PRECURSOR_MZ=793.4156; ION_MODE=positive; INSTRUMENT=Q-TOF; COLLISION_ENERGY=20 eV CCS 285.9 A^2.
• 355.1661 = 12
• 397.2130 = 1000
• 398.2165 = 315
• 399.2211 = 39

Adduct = [2M+H]+
Formula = C23H28N2O4
Fragments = 397.2130 C23H29N2O4+
Smiles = c1(NC(=O)c2ccc(OC)cc2OC(C)C)cc(C(=O)NCC2CC2)ccc1C
